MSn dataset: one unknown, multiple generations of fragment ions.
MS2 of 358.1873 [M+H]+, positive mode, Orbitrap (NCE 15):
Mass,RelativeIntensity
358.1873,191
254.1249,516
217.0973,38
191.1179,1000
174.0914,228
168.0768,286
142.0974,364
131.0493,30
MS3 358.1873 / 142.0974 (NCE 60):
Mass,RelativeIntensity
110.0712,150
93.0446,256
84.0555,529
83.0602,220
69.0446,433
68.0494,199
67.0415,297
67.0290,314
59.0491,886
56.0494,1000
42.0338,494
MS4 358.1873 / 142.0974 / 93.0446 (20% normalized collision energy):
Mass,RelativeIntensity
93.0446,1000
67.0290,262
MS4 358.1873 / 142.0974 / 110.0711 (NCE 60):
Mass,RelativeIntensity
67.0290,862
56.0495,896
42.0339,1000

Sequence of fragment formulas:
C18H24N5O3+, minus C12H12N2O2 gives C6H12N3O+, minus CH7NO gives C5H5N2+
C18H24N5O3+, minus C12H12N2O2 gives C6H12N3O+, minus CH4O gives C5H8N3+
Empirical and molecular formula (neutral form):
C18H23N5O3
Top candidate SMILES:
COCCn1ccc(NC(=O)N2CCNC(=O)CC2c2ccccc2)n1
